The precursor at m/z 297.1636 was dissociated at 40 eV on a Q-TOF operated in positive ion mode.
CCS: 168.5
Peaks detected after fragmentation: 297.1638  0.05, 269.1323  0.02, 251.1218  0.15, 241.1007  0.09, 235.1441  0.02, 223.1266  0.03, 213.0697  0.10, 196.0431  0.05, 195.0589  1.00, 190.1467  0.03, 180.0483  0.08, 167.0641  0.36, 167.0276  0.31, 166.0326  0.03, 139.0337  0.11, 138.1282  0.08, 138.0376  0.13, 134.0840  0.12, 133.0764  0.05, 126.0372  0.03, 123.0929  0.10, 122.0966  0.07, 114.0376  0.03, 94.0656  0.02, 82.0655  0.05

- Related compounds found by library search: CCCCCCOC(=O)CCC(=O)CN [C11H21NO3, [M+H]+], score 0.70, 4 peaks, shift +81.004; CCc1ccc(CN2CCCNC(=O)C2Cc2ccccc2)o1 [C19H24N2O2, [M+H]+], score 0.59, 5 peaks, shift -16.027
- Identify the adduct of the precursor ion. [M+H]+
- Molecular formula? C15H24N2O2S
- Assign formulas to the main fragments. 251.1218 C13H19N2OS+, 241.1007 C11H17N2O2S+, 213.0697 C9H13N2O2S+, 195.0589 C9H11N2OS+, 180.0483 C9H10NOS+, 167.0641 C8H11N2S+, 138.1282 C9H16N+, 138.0376 C7H8NS+
- Number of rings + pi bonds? 5
- Proposed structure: CCOC(=O)c1csc(C2CCN(C(C)CC)CC2)n1
- Identify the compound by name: ethyl 2-[1-(butan-2-yl)piperidin-4-yl]-1,3-thiazole-4-carboxylate
